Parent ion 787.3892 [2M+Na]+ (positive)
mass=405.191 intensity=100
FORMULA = C21H26N4O3
INSTRUMENT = Bruker timsTOF Pro 2
COLLISION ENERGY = stepped 20/40/60 eV
CCS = 264.3
